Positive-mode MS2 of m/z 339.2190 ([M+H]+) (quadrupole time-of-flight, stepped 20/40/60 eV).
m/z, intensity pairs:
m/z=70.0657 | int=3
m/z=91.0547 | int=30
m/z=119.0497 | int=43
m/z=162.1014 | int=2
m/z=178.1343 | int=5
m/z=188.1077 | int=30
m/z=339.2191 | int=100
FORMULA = C20H26N4O
SMILES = Cc1cccc(C(=O)N2CCN(c3cc(C)nc(C(C)C)n3)CC2)c1
